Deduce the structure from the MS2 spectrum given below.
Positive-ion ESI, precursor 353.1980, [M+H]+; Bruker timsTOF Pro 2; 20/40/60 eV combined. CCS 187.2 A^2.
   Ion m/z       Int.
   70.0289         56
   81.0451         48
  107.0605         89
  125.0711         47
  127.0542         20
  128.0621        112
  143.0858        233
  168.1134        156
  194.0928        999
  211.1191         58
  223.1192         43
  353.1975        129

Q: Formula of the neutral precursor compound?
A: C20H24N4O2
Q: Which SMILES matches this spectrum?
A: O=C(NC1C2CCc3ccccc3C21)N1CCOC(Cn2cccn2)C1
